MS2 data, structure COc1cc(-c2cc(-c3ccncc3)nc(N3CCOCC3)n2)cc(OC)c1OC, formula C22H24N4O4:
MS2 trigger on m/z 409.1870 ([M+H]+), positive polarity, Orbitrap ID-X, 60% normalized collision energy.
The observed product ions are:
mz,intensity
275.1289,49
319.1554,64
320.1630,44
348.1574,65
351.1446,78
363.1444,47
375.1453,53
379.1401,100
